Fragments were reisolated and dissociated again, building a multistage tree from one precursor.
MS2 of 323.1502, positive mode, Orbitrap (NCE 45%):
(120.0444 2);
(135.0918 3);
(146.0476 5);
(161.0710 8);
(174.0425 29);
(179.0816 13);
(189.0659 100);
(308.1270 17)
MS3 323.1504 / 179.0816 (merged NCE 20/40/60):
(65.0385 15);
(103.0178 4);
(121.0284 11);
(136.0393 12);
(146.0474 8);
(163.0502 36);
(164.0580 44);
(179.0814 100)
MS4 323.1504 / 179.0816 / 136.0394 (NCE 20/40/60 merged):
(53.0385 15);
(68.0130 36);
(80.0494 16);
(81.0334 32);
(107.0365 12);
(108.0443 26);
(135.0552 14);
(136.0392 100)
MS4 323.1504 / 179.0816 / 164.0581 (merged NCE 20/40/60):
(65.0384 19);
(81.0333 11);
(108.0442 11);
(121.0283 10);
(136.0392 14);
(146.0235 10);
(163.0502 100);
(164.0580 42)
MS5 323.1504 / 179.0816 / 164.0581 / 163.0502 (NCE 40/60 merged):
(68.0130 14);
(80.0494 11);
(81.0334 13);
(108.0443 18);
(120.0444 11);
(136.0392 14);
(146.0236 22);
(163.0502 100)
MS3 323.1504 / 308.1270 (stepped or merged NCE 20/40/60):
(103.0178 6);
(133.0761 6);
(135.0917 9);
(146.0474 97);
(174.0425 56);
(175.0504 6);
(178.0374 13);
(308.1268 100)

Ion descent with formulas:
C18H19N4O2+, minus CH3 gives C17H16N4O2+
ADDUCT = [M+H]+
FORMULA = C18H18N4O2
SMILES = c12ccc(C(=O)N3CCCc4cnccc43)cc1nn(C)c2OC
